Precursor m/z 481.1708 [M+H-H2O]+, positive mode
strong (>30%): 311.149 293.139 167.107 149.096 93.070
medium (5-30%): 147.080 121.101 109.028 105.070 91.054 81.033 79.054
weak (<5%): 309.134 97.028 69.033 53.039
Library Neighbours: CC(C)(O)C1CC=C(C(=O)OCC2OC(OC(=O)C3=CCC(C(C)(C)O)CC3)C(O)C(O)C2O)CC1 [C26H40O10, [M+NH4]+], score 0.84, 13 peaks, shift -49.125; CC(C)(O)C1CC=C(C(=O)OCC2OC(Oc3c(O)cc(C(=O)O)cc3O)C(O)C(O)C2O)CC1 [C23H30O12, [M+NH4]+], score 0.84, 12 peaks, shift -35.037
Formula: C23H30O12
Fragments: 311.149 C16H23O6+, 149.096 C10H13O+, 93.070 C7H9+
Class: Hydrolyzable tannins
Np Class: Shikimates and Phenylpropanoids; Phenolic acids (C6-C1)
Smiles: CC(C)(O)C1CC=C(C(=O)OCC2OC(Oc3cc(C(=O)O)cc(O)c3O)C(O)C(O)C2O)CC1
Name: cypellocarpin A
Reported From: Eucalyptus globulus, Eucalyptus cypellocarpa, Eucalyptus camaldulensis
Instrument: Orbitrap ID-X
Collision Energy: merged NCE 15/20/45/60
